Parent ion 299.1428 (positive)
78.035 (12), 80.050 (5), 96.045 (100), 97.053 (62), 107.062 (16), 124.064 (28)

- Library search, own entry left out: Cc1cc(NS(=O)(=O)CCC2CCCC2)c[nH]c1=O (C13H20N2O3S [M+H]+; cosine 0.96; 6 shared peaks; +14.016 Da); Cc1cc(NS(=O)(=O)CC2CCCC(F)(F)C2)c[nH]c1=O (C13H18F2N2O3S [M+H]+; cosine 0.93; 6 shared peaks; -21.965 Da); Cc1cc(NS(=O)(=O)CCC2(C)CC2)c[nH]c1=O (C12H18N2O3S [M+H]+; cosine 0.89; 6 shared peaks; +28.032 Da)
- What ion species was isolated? [M+H]+
- What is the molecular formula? C14H22N2O3S
- Can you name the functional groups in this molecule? sulfonamide; pyridine
- What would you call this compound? 2-cyclohexyl-N-(5-methyl-6-oxo-1,6-dihydropyridin-3-yl)ethane-1-sulfonamide
- SMILES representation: Cc1cc(NS(=O)(=O)CCC2CCCCC2)c[nH]c1=O
- MS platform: Bruker timsTOF Pro 2
- Which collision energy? 60 eV
- CCS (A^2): 180.7
